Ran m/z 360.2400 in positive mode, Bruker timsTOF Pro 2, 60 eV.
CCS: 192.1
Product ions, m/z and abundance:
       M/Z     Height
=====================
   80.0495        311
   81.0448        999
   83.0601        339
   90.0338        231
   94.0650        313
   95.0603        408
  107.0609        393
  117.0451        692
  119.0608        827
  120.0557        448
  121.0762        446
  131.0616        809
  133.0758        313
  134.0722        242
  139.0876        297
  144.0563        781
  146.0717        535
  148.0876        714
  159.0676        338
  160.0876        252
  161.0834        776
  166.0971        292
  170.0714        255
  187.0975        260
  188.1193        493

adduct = [M+H]+
formula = C19H29N5O2
name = (2R,3S)-N-[(1-cyclopentyl-1H-pyrazol-5-yl)methyl]-2-[1-(2-methoxyethyl)-1H-pyrazol-4-yl]oxolan-3-amine
smiles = COCCn1cc(C2OCCC2NCc2ccnn2C2CCCC2)cn1
